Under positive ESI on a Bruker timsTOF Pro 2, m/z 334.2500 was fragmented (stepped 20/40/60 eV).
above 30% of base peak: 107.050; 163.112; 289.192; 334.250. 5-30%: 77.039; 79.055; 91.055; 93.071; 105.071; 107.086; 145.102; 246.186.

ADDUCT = [M+H]+
NEUTRAL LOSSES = C2H7N (dimethylamine or ethylamine) to 289.192
FORMULA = C19H31N3O2
RDBE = 6
SMILES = N1(Cc2cccc(OCC(C)C)c2)CCCC(NC(=O)N(C)C)C1
